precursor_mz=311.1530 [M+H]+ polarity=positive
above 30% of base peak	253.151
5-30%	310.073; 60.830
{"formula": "C14H22N4O2S", "precursor_ion": "C14H23N4O2S+", "smiles": "CC(=O)NCC1CCCN(C(=O)NCc2cnc(C)s2)C1", "instrument": "Bruker timsTOF Pro 2", "collision_energy": "stepped 20/40/60 eV", "ccs": "150.3"}
